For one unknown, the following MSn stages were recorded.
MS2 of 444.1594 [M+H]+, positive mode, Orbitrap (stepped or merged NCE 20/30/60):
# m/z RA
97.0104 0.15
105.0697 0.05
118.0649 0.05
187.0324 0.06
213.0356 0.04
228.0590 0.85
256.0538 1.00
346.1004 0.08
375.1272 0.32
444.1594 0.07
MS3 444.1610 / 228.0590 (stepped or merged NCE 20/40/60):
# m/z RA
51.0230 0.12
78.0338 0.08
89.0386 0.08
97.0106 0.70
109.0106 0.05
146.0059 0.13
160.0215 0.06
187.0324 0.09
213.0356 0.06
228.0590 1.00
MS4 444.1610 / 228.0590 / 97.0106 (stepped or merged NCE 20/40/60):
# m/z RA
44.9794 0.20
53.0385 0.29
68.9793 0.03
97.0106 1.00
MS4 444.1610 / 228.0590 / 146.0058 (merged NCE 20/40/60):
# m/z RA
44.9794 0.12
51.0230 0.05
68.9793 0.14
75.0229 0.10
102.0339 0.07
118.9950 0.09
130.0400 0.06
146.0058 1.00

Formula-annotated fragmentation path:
C23H22N7OS+, minus C11H12N4O gives C12H10N3S+
Composition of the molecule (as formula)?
C23H21N7OS
Please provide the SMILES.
Cc1nn(C)c2nc(-c3cccs3)cc(C(=O)NCc3ccccc3Cn3cncn3)c12
